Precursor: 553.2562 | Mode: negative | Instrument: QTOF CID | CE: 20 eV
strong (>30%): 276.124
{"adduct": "[2M-H]-", "formula": "C15H19NO4"}
